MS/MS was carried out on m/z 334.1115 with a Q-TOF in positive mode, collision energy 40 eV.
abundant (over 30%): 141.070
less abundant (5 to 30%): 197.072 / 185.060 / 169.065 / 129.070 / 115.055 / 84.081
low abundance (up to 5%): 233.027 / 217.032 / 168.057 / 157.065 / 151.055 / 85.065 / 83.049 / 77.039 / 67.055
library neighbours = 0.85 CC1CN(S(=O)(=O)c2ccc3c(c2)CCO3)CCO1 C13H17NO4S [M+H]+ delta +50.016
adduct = [M+H]+
candidate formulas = C11H25Cl2N3O2S (-0.7 ppm), C8H21FN5O4PS (+1.9 ppm), C17H19NO4S (+2.2 ppm), C11H19ClF3N3O3 (-7.4 ppm); 68 CHNOPSFCl formulas within 10 ppm
formula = C17H19NO4S
precursor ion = C17H20NO4S+
fragments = 169.065 C12H9O+; 141.070 C11H9+; 84.081 C5H10N+
diagnostic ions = 77.039 = phenyl
smiles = O=S(=O)(NCC1CCCO1)c1ccc(Oc2ccccc2)cc1
